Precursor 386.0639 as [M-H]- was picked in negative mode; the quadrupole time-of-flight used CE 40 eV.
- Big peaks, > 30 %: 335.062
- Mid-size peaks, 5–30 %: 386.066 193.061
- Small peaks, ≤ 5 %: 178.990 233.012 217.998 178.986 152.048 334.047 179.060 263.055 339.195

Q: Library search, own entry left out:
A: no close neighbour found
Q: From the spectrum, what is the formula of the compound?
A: C15H13ClF3N5O2
Q: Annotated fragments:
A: 335.062 C14H8F3N5O2-
Q: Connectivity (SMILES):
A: O=c1[nH]c(=O)c2c(nc(NCc3ccc(Cl)c(C(F)(F)F)c3)n2C)n1C
